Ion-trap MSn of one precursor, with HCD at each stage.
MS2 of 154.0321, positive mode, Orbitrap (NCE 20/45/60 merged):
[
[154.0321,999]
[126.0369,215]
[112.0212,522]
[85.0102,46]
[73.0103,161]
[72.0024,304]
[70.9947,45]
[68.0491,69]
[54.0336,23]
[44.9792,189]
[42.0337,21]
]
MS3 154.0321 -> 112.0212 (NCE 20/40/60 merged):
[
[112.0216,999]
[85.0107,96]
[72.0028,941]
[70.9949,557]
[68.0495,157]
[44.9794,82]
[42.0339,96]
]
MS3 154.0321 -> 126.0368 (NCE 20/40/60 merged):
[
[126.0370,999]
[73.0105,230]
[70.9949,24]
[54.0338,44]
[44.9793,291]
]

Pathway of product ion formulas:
C7H8NOS+ -(C2H2O)-> C5H6NS+
C7H8NOS+ -(CO)-> C6H8NS+
adduct	[M+H-H2O]+
formula	C7H9NO2S
name	3-(4-methyl-1,3-thiazol-2-yl)propanoic acid
smiles	Cc1csc(CCC(=O)O)n1
